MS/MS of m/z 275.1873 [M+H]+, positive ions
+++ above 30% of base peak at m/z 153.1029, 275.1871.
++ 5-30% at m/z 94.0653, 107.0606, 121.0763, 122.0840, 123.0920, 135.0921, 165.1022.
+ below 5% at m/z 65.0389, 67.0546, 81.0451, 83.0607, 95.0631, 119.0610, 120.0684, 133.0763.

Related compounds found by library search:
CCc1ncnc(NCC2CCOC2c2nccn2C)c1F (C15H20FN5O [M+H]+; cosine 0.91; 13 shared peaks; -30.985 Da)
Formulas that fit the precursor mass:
C15H22N4O (+2.4 ppm), C14H27ClN2O (-4.3 ppm), C10H22F4N4 (+7.2 ppm), C14H26O5 (+7.3 ppm); 9 CHNOPSFCl formulas within 10 ppm
Elemental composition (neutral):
C15H22N4O
Key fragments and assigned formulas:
165.1022 C9H13N2O+; 153.1029 C8H13N2O+; 135.0921 C8H11N2+; 123.0920 C7H11N2+; 122.0840 C7H10N2+; 121.0763 C7H9N2+; 107.0606 C6H7N2+; 94.0653 C6H8N+
Molecular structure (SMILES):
Cn1ccnc1C1OCCC1CNCC1(C#N)CCC1
MS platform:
Bruker timsTOF Pro 2
Energy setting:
20/40/60 eV combined
Collision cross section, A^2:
163.1
